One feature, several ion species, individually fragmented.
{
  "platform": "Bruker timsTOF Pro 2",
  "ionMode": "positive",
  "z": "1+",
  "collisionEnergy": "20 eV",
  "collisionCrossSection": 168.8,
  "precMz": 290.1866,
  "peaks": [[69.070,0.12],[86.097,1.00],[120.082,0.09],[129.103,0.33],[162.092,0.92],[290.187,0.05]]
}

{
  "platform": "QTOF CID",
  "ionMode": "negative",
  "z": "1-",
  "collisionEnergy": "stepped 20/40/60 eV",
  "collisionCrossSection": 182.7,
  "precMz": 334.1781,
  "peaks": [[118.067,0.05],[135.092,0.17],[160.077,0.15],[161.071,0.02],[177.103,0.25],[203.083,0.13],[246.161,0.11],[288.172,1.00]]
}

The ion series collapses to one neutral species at 289.1793 from 290.1866 as [M+H]+, 289.1799 from 334.1781 as [M+HCOO]-.
formula: C16H23N3O2
fragments: from the [M+H]+ precursor, 162.092 C10H12NO+; 129.103 C6H13N2O+; 120.082 C8H10N+; 86.097 C5H12N+; 69.070 C5H9+
smiles: CC(=O)Nc1cccc(C(C)NC(=O)NCC2CCC2)c1
name: N-[3-(1-{[(cyclobutylmethyl)carbamoyl]amino}ethyl)phenyl]acetamide
